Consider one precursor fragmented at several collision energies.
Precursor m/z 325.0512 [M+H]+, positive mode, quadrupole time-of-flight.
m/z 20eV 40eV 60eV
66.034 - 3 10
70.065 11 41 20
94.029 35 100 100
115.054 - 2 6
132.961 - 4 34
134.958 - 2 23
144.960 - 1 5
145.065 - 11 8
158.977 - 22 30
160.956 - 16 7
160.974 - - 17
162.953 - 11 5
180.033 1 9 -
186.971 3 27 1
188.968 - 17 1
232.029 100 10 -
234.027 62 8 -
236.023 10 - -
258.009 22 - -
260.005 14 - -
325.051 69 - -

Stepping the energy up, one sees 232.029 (C10H12Cl2NO+) lose its lead to 94.029 (C5H4NO+).
fragments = 258.009 C11H10Cl2NO2+; 232.029 C10H12Cl2NO+; 186.971 C8H5Cl2O+; 160.956 C6H3Cl2O+; 158.977 C7H5Cl2+; 145.065 C10H9O+; 132.961 C5H3Cl2+; 94.029 C5H4NO+
formula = C15H14Cl2N2O2
smiles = O=C(c1ccc[nH]1)N1CCC(Oc2ccc(Cl)c(Cl)c2)C1
